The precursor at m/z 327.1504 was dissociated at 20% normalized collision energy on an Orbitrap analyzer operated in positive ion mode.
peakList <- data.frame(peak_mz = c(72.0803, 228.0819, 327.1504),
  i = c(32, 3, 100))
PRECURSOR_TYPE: [M+H]+
Formulas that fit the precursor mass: C10H21F2N6O2P (-0.1 ppm), C19H19FN2O2 (+0.2 ppm), C21H23ClO (-1.9 ppm), C14H19F5N2O (+4.2 ppm), C12H16F2N8O (+4.9 ppm); 23 CHNOPSFCl formulas within 5 ppm
So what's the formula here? C19H19FN2O2
What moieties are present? amide; benzene ring; pyrrolidine; aryl fluoride
Structural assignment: O=C(Nc1ccc(CC(=O)N2CCCC2)cc1)c1cccc(F)c1
